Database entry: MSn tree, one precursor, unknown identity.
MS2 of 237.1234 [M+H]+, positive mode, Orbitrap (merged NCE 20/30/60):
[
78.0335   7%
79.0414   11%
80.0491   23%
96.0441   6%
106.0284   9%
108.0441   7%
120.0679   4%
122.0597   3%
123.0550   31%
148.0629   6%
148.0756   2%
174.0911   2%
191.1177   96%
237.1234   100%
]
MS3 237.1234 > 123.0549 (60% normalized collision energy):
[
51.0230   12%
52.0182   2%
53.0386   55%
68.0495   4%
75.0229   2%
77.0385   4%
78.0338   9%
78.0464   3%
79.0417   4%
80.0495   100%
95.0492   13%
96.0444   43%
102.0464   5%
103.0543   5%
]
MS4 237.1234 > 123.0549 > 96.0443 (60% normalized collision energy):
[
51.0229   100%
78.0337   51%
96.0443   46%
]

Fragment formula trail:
C12H17N2O3+ -(C6H10O2)-> C6H7N2O+ -(CHN)-> C5H6NO+
Formula	C12H16N2O3
Smiles	CC(C)C(C)(NC(=O)c1cccnc1)C(=O)O
